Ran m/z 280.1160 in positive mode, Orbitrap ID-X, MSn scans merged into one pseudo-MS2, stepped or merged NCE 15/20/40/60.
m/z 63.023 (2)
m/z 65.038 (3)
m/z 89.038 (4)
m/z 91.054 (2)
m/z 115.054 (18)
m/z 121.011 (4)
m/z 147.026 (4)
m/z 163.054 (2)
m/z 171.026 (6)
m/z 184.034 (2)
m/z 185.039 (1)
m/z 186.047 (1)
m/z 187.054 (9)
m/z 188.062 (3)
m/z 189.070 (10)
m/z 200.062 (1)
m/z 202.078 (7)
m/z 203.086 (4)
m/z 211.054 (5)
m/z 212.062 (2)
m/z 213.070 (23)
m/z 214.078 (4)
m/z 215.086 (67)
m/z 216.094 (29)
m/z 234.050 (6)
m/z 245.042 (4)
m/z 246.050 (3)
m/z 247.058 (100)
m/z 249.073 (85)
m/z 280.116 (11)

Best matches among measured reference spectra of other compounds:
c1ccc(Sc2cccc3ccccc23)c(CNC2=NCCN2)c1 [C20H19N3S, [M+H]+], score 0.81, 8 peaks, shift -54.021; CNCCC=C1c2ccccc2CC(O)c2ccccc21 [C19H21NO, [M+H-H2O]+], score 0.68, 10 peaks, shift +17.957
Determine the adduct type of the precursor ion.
[M+H]+
Molecular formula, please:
C18H17NS
For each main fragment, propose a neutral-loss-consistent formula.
249.073 C17H13S+, 247.058 C17H11S+, 234.050 C16H10S+
Functional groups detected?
secondary amine, benzene ring
Which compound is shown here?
IFN alpha-IFNAR-IN-1
Structural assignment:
CNCc1ccccc1Sc1cccc2ccccc12
